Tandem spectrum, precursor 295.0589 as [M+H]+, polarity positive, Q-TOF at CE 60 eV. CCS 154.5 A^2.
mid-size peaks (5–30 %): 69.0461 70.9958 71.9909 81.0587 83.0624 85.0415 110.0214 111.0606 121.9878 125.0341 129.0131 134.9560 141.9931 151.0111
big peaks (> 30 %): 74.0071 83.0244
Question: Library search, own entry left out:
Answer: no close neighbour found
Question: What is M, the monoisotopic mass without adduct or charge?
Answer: 294.0511
Question: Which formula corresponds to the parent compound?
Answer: C8H9F3N6OS
Question: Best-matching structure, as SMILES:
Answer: FC(F)(F)Cn1nnnc1SC(C)c1nc(C)no1
